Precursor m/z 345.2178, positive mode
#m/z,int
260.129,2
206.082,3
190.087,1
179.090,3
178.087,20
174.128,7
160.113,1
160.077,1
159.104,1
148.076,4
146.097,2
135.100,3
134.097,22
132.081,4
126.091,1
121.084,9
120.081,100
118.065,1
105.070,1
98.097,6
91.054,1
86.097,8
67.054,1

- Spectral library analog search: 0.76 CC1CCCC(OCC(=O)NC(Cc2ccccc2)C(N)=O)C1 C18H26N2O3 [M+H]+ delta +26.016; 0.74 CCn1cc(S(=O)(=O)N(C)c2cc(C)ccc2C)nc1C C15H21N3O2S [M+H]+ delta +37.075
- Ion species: [M+H]+
- Formulas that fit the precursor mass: C20H28N2O3 (+1.5 ppm), C18H27F3N2O (+8.6 ppm), C15H26F2N6O (-9.0 ppm), C17H29F5O (-9.7 ppm); 27 CHNOPSFCl formulas within 10 ppm
- What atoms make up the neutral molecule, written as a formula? C20H28N2O3
- Formula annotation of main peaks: 178.087 C10H12NO2+; 174.128 C12H16N+; 134.097 C9H12N+; 120.081 C8H10N+; 86.097 C5H12N+
- Structure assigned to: 2-(cyclopropylmethoxy)-N-(4-methylphenyl)-N-[2-oxo-2-(piperidin-1-yl)ethyl]acetamide
- Proposed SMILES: Cc1ccc(N(CC(=O)N2CCCCC2)C(=O)COCC2CC2)cc1
- Instrument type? Bruker timsTOF Pro 2
- Energy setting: 40 eV
- Collision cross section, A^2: 185.7
